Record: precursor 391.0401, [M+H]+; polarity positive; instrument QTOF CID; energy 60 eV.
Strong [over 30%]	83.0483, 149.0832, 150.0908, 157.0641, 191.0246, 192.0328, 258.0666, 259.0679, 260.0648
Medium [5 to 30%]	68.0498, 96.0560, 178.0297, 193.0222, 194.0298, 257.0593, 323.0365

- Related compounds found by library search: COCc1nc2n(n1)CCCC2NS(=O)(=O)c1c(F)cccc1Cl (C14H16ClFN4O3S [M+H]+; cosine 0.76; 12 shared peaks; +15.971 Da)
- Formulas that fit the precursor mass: C11H10F4N2O9 (+1.5 ppm), C14H16Cl2N4O3S (+2.1 ppm), C10H6ClF3N10O2 (+3.2 ppm), C23H12F2S2 (-5.2 ppm), C12H16ClFO11 (-9.5 ppm); 241 CHNOPSFCl formulas within 10 ppm
- From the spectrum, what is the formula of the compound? C14H16Cl2N4O3S
- Anyone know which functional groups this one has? methoxy; sulfonamide; benzene ring; aryl chloride
- Give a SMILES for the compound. COCc1nc2n(n1)CCCC2NS(=O)(=O)c1cc(Cl)ccc1Cl
